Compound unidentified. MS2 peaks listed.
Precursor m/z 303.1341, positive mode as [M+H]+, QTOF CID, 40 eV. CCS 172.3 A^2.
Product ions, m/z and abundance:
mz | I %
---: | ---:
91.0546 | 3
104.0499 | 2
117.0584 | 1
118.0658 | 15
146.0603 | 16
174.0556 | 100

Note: [M+H]+ assumed; M = 303.1341 - 1.0073 = 302.1268 Da.
Neutral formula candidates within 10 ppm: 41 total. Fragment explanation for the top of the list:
C16H18N2O4 +0.6 ppm, 100%
C9H18N8O2S -1.7 ppm, 100%
C9H15FN8O3 +5.7 ppm, 100%
C12H14N8O2 +9.4 ppm, 100%
Explained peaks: C16H18N2O4 ties C12H14N8O2. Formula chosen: C16H18N2O4 (+0.6 ppm, RDBE 9).
Diagnostic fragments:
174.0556 C10H8NO2+, loss of C6H11NO2
146.0603 C9H8NO+, loss of C7H11NO3
118.0658 C8H8N+, loss of C8H11NO4
Pretty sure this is 3-[N-cyclopropyl-1-(2-oxo-1,2,3,4-tetrahydroquinolin-6-yl)formamido]propanoic acid, C16H18N2O4, SMILES O=C(O)CCN(C(=O)c1ccc2c(c1)CCC(=O)N2)C1CC1.
